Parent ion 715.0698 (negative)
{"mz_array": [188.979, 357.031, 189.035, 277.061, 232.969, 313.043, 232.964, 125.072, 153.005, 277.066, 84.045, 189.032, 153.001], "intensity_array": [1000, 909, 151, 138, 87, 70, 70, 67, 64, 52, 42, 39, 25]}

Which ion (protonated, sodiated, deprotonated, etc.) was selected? [2M-H]-
Formula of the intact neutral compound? C14H15ClN2O5S
Sum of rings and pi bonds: 8
What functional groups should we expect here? carboxylic acid, sulfonamide, benzene ring, aryl chloride
Structure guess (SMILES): CCc1onc(C)c1NS(=O)(=O)c1cc(Cl)c(C)c(C(=O)O)c1
MS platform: Bruker timsTOF Pro 2
CE: stepped 20/40/60 eV
Collision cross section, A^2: 244.8
